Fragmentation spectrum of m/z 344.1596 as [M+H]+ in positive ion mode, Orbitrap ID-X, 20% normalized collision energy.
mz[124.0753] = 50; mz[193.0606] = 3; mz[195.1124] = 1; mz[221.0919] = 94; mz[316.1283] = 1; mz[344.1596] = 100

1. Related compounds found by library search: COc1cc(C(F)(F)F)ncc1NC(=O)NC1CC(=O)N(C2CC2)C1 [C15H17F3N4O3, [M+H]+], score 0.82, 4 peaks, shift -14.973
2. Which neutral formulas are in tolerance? C13H21F4N3O3 (+1.2 ppm), C12H30N3O2PS2 (+1.8 ppm), C18H21N3O4 (-2.6 ppm), C11H26FN5O2S2 (+3.3 ppm), C16H20F3N3O2 (+4.6 ppm); 24 CHNOPSFCl formulas within 5 ppm
3. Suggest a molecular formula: C18H21N3O4
4. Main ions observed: 221.0919 C11H13N2O3+, 124.0753 C7H10NO+
5. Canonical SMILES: CCOC(=O)c1cc(NC(=O)Nc2cccc(OC)c2)c(C)nc1C
